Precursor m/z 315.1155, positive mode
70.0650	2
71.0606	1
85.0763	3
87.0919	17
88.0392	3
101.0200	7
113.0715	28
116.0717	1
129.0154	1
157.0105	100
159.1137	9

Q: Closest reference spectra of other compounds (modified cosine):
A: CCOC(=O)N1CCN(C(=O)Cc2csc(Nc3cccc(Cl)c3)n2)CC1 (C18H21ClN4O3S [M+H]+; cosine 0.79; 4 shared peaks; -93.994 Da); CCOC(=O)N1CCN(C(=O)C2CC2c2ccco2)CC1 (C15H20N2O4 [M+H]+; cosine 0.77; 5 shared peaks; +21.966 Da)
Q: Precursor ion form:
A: [M+H]+
Q: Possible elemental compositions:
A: C14H16F2N2O4 (+1.3 ppm), C14H19FN2O3S (-5.8 ppm), C15H23O3PS (-7.4 ppm), C12H16ClFN6O (+7.7 ppm), C12H15F5N2O2 (+9.1 ppm); 52 CHNOPSFCl formulas within 10 ppm
Q: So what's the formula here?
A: C14H16F2N2O4
Q: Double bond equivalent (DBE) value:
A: 7
Q: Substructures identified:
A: amide; phenol; carbamate; benzene ring; piperazine; aryl fluoride
Q: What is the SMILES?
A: O=C(OCC)N1CCN(C(=O)c2c(O)cc(F)cc2F)CC1
Q: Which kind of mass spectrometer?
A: Bruker timsTOF Pro 2
Q: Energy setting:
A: 40 eV
Q: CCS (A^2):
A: 170.4
